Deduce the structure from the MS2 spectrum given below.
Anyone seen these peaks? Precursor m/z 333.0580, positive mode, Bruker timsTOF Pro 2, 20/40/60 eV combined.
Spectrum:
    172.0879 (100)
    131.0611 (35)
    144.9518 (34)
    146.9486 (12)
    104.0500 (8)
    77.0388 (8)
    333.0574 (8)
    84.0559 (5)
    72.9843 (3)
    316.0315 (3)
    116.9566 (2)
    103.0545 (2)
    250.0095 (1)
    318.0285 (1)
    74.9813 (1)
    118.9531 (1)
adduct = [M+H]+
formula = C15H13ClN4OS
smiles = Cc1nc(C(NC(=O)c2ccc(Cl)s2)c2ccccc2)n[nH]1
